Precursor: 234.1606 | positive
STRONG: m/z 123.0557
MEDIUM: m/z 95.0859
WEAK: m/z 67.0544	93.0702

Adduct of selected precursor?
[M+H-H2O]+
Which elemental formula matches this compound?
C13H21N3O2
Formula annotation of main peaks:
123.0557 C6H7N2O+, 95.0859 C7H11+
Which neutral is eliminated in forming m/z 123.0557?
C7H13N
Best-matching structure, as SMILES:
Cc1cc(C(=O)NCC2CCCCC2O)nn1C
Which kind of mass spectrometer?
Bruker timsTOF Pro 2
Which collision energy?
40 eV
CCS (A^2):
152.2
